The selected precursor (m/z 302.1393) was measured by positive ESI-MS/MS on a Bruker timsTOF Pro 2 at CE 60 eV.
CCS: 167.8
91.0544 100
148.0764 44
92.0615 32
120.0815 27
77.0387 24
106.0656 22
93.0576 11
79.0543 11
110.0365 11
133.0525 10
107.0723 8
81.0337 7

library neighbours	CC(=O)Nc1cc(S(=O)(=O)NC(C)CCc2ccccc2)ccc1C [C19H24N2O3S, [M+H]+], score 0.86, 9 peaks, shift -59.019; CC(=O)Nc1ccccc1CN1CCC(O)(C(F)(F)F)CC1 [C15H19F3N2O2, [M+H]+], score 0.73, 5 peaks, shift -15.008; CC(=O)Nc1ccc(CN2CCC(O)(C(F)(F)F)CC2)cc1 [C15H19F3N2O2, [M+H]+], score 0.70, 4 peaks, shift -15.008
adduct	[M+H]+
neutral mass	301.1314
formula	C17H19NO4
fragments	148.0764 C9H10NO+, 120.0815 C8H10N+, 110.0365 C6H6O2+, 106.0656 C7H8N+, 93.0576 C6H7N+, 91.0544 C7H7+, 79.0543 C6H7+, 77.0387 C6H5+
diagnostic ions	77.0387 = phenyl
name	2-[2-(2-hydroxyethoxy)phenoxy]-N-methyl-N-phenylacetamide
smiles	CN(C(=O)COc1ccccc1OCCO)c1ccccc1
